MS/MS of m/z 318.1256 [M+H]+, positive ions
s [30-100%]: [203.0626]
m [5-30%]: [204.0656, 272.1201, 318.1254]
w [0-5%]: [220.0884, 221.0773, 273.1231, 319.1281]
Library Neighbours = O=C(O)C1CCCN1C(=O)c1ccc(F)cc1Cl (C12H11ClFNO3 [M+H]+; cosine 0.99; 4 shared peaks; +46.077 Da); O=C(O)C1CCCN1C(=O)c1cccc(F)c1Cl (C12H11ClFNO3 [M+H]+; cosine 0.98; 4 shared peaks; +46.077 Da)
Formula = C16H16FN3O3
Fragments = 272.1201 C15H15FN3O+; 203.0626 C11H8FN2O+
Smiles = c1(C)cn(-c2ccc(F)cc2)nc1C(=O)NC(C(=O)O)C1CC1
Instrument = Bruker timsTOF Pro 2
Collision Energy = 20 eV
Ccs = 175.5
